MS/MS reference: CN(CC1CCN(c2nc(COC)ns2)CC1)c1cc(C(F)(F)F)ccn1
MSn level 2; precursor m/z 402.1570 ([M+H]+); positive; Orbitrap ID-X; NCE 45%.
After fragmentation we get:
- LARGE (30-100%): 194.074,189.063
- MEDIUM (5-30%): 226.101,95.073,94.065,370.130,302.068,154.056,96.081,67.054,153.048,282.062
